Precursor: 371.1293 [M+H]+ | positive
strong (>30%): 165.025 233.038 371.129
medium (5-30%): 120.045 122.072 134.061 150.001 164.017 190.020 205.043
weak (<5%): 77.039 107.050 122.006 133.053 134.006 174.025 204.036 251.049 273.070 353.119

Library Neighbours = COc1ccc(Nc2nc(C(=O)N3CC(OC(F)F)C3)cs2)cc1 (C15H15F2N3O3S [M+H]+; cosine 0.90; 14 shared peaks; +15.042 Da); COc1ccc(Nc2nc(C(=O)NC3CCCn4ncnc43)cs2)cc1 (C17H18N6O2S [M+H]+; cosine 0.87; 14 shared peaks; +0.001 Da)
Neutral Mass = 370.1212
Formula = C17H18N6O2S
Smiles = COc1ccc(Nc2nc(C(=O)NCc3nncn3C3CC3)cs2)cc1
Instrument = Bruker timsTOF Pro 2
Collision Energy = stepped 20/40/60 eV
Ccs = 196.9
